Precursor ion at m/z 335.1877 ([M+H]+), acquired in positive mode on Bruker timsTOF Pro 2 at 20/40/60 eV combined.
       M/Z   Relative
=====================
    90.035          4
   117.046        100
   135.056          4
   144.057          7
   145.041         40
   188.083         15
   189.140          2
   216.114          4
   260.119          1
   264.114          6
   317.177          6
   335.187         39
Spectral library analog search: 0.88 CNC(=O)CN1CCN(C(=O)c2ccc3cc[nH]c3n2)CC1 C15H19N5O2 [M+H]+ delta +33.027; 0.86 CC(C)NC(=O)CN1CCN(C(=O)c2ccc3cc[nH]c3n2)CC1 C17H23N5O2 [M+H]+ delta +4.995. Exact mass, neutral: 334.1794. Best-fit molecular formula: C20H22N4O. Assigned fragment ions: 317.177 C20H21N4+, 264.114 C16H14N3O+, 216.114 C12H14N3O+, 188.083 C10H10N3O+, 145.041 C8H5N2O+, 144.057 C8H6N3+, 117.046 C7H5N2+, 90.035 C6H4N+. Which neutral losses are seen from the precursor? H2O (water) to 317.177. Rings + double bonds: 12. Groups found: amide; aniline nitrogen; benzene ring; pyridine; piperazine. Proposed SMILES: CCC1CN(c2ccccc2)CCN1C(=O)c1ccc2cc[nH]c2n1.
